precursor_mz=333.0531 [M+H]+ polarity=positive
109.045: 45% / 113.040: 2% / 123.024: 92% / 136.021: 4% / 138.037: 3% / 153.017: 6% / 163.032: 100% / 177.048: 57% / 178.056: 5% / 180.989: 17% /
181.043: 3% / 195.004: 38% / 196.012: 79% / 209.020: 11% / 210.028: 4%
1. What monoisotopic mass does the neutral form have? 332.0453
2. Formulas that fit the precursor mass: C9H10F5N4O2P (-1.0 ppm), C16H13FN2OS2 (+1.5 ppm), C13H6F2N6O3 (-3.4 ppm); 52 CHNOPSFCl formulas within 5 ppm
3. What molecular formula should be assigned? C16H13FN2OS2
4. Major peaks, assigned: 196.012 C8H8N2S2+, 195.004 C8H7N2S2+, 163.032 C8H7N2S+, 123.024 C7H4FO+, 109.045 C7H6F+
5. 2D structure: Cc1sc2ncnc(SCC(=O)c3ccccc3F)c2c1C
6. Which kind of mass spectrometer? Orbitrap ID-X
7. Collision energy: 60% (normalized)
